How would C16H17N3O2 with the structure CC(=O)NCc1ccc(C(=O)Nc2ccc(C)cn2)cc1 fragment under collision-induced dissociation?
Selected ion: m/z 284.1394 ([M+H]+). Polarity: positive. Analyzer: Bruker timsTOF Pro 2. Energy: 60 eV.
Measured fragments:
#m/z	I(rel) %	Annotation
77.0386	38	C6H5+
79.0542	40	C6H7+
89.0386	100	C7H5+
92.0495	19	C6H6N+
105.0336	24	C7H5O+
106.0653	55	C7H8N+
116.0496	17	C8H6N+
134.0605	15	C8H8NO+
